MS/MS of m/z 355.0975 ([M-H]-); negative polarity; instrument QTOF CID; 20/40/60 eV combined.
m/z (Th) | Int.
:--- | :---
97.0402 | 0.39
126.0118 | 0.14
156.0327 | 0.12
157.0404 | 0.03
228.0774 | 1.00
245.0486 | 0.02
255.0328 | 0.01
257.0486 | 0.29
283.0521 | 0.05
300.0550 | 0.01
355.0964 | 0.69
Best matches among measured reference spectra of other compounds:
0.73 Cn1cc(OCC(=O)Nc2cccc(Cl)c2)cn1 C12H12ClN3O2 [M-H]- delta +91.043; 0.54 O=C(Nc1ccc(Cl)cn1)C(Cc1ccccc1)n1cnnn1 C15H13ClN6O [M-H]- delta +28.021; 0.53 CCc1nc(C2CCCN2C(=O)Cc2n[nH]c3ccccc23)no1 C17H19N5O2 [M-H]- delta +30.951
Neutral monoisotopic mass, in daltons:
356.1040
Formulas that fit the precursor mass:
C18H17ClN4O2 (+2.2 ppm), C15H17FN2O7 (+7.9 ppm), C11H22ClN4O5P (+8.8 ppm); 110 CHNOPSFCl formulas within 10 ppm
Empirical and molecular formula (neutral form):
C18H17ClN4O2
State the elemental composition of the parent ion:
C18H16ClN4O2-
Main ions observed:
257.0486 C14H10ClN2O-; 228.0774 C12H10N3O2-; 126.0118 C6H5ClN-; 97.0402 C4H5N2O-
What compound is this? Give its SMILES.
c1(NCc2nnc(CC)o2)ccccc1C(=O)Nc1ccc(Cl)cc1
